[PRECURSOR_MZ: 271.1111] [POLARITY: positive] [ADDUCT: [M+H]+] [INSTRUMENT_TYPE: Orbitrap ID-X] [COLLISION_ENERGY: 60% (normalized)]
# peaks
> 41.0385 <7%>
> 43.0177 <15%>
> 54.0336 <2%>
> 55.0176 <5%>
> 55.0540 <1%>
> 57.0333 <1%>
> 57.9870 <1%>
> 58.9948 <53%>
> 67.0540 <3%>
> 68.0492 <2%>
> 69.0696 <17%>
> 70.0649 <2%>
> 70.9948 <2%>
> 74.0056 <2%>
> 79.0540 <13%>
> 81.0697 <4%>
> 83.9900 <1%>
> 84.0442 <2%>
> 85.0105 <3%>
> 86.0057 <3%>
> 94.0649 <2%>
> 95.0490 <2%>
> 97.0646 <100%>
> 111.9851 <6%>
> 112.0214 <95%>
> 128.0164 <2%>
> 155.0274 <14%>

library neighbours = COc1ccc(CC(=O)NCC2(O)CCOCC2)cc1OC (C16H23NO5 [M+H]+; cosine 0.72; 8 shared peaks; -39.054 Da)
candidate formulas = C12H18N2O3S (0.0 ppm), C10H20F2N2S2 (+0.8 ppm), C10H12F2N6O (-0.9 ppm), C12H15F5O (-1.8 ppm); 13 CHNOPSFCl formulas within 5 ppm
formula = C12H18N2O3S
fragments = 155.0274 C6H7N2OS+; 112.0214 C5H6NS+; 97.0646 C6H9O+; 69.0696 C5H9+; 43.0177 C2H3O+
smiles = CC(O)c1ncc(C(=O)NC2(C)CCOCC2)s1
